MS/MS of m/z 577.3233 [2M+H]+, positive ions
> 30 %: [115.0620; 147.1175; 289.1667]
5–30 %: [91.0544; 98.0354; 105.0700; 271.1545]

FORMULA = C15H20N4O2
FRAGMENTS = 289.1667 C15H21N4O2+, 147.1175 C11H15+, 115.0620 C3H7N4O+, 105.0700 C8H9+, 91.0544 C7H7+
DIAGNOSTIC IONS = 91.0544 = benzyl/tropylium
SMILES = CC(C)CC(C(=O)NCc1n[nH]c(=O)[nH]1)c1ccccc1
INSTRUMENT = Bruker timsTOF Pro 2
COLLISION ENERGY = 40 eV
CCS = 248.3
